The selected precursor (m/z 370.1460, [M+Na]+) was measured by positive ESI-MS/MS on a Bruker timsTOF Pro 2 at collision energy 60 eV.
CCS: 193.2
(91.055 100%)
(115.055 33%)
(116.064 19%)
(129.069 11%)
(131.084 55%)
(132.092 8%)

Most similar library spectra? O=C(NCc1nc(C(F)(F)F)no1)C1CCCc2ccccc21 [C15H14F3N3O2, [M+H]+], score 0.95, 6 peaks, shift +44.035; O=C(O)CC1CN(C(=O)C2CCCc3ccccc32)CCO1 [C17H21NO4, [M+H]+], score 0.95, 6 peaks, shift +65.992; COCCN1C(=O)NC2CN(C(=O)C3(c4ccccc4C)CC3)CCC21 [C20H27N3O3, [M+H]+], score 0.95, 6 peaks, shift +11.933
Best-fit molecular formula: C19H25NO3S
Which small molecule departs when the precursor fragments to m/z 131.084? C9H14NNaO3S
Resolved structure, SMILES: C(C(=O)NC(C1CC1)C1CC1)S(=O)(=O)C1CCCc2ccccc21
